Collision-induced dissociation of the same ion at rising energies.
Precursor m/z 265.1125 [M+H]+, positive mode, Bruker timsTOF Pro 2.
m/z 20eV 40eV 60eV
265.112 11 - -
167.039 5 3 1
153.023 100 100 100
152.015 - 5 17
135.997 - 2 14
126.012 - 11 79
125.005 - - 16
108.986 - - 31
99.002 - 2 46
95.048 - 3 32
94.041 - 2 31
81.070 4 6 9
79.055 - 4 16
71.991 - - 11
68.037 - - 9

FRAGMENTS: 153.023 C5H5N4S+, 135.997 C5H2N3S+, 95.048 C6H7O+, 79.055 C6H7+
FORMULA: C12H16N4OS
SMILES: COCC1(CSc2nc3ncncc3[nH]2)CCC1
NAME: 8-({[1-(methoxymethyl)cyclobutyl]methyl}sulfanyl)-7H-purine
